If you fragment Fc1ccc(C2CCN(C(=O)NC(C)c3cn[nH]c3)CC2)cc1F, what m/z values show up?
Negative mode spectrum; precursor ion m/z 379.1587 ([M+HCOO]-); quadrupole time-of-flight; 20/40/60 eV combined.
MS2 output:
strong (>30%): 93.0463 [C5H5N2-] 239.1005 [C12H13F2N2O-] 333.1537 [C17H19F2N4O-]
weak (<5%): 290.1478 334.1522
